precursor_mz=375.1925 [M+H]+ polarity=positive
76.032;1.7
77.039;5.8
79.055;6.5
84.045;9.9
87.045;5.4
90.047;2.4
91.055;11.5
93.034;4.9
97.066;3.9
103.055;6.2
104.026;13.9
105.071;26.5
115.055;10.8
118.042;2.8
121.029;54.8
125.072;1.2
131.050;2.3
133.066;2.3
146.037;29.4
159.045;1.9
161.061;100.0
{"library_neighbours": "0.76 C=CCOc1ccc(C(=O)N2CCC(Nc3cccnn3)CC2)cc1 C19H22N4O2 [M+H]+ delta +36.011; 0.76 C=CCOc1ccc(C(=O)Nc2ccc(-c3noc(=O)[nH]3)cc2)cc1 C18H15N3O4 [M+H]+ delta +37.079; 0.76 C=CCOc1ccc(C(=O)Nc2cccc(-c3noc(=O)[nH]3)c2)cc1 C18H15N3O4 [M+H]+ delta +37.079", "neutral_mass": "374.1842", "formula": "C20H26N2O5", "smiles": "COc1c(CNC(=O)N2CC(C)OC3(CCOCC3)C2)oc2ccccc12", "name": "N-[(3-methoxy-1-benzofuran-2-yl)methyl]-2-methyl-1,9-dioxa-4-azaspiro[5.5]undecane-4-carboxamide", "instrument": "Bruker timsTOF Pro 2", "collision_energy": "60 eV", "ccs": "189.5"}
